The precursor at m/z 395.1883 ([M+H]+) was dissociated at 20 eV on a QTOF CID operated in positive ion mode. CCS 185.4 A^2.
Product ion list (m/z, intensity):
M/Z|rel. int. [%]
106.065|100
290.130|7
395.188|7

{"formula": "C22H23FN4O2", "precursor_ion": "C22H24FN4O2+", "fragments": "290.130 C15H17FN3O2+; 106.065 C7H8N+", "smiles": "O=C(Nc1ccn(CCc2ccncc2)n1)C1(c2ccc(F)cc2)CCOCC1"}
